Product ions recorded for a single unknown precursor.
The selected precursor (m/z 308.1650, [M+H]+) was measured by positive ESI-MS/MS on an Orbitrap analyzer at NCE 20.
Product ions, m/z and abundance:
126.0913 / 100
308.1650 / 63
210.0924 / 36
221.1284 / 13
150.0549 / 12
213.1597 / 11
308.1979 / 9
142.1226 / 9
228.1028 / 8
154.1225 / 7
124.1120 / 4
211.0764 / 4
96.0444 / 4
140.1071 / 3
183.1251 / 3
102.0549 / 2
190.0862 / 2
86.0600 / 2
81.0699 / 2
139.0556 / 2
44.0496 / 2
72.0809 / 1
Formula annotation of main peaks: 210.0924 C11H13FNO2+, 150.0549 C8H8NO2+, 126.0913 C7H12NO+
m/z 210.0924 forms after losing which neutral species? C6H10O
Which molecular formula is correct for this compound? C17H22FNO3
What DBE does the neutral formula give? 7
Annotation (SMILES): Cc1ccc(F)c(OCC(=O)N2CCOC3CCCCC32)c1
